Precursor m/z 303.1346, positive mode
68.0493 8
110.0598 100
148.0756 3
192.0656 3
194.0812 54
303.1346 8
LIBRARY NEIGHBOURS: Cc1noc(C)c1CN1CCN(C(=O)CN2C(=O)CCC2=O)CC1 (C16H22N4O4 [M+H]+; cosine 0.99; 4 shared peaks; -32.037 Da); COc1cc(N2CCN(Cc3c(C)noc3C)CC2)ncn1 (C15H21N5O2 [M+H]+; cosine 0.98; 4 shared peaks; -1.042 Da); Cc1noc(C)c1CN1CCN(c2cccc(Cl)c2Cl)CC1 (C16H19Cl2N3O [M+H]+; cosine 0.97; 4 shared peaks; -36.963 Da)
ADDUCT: [M+H]+
FORMULA: C16H18N2O4
GROUPS: carboxylic acid; tertiary amine; benzene ring
SMILES: Cc1noc(C)c1CN1CCOc2ccccc2C1C(=O)O
INSTRUMENT: Orbitrap ID-X
COLLISION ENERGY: NCE 15%
